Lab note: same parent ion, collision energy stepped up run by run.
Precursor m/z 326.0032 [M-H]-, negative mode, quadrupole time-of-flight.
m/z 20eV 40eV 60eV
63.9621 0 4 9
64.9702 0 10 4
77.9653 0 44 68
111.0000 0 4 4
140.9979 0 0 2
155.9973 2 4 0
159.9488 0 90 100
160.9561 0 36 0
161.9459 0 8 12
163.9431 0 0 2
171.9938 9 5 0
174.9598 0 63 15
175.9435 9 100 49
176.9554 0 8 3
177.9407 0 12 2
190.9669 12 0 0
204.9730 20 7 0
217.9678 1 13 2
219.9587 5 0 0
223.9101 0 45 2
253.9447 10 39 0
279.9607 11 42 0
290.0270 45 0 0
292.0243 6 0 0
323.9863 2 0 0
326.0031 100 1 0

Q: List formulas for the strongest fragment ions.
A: 290.0270 C11H13ClNO4S-; 279.9607 C9H8Cl2NO3S-; 253.9447 C7H6Cl2NO3S-; 223.9101 C6H2Cl2O3S-; 217.9678 C7H5ClNO3S-; 204.9730 C7H6ClO3S-; 160.9561 C6H3Cl2O-; 77.9653 NO2S-
Q: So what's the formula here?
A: C11H15Cl2NO4S
Q: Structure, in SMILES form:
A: C(O)C(CC)NS(=O)(=O)c1ccc(Cl)c(Cl)c1OC
